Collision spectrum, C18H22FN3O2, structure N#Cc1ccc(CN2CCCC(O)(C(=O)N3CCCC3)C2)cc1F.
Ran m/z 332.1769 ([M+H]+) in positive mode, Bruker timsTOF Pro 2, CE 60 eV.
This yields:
72.082 (0.03),
98.061 (0.03),
107.030 (0.20),
134.041 (1.00)
Collision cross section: 182.7
